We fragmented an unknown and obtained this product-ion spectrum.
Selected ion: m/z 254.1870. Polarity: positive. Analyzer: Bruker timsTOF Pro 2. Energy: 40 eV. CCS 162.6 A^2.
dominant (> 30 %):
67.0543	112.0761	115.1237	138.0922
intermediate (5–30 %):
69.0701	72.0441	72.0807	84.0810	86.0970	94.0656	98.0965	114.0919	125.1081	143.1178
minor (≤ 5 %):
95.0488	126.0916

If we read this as [M+H]+, the neutral should be 254.1870 - 1.0073 = 253.1797 Da.
There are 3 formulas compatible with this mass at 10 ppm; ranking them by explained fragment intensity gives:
C13H23N3O2 +2.8 ppm, 100%
C10H24FN3O3 -1.8 ppm, 17%
C8H24ClN7 +6.1 ppm, 17%
Annotation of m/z 138.0922 as C8H12NO+ requires C13H23N3O2; C8H24ClN7 cannot supply it.
In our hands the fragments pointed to C13H23N3O2: +2.8 ppm, RDBE 4.
Fragment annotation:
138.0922 C8H12NO+, loss of C5H12N2O
115.1237 C6H15N2+, loss of C7H9NO2
112.0761 C6H10NO+, loss of C7H14N2O
72.0807 C4H10N+, loss of C9H14N2O2; valine immonium
67.0543 C5H7+, loss of C8H17N3O2
This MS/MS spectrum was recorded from C1(=O)NCCN(C(=O)C2CCC(N)C2)C1C(C)C, which has the formula C13H23N3O2.
